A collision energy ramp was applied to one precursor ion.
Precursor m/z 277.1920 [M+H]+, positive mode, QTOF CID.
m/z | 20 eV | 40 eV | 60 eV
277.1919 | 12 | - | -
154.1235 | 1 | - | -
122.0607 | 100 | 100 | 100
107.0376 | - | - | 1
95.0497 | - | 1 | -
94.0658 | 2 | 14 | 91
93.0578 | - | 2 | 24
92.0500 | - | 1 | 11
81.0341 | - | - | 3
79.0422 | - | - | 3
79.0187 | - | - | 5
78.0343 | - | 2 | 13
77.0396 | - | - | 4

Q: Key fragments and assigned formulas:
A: 122.0607 C7H8NO+, 94.0658 C6H8N+, 93.0578 C6H7N+, 92.0500 C6H6N+, 78.0343 C5H4N+
Q: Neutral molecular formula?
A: C16H24N2O2
Q: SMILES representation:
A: COc1ccc(CNC2C3CCCOC3C2(C)C)cn1
Q: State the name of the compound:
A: N-[(6-methoxypyridin-3-yl)methyl]-8,8-dimethyl-2-oxabicyclo[4.2.0]octan-7-amine
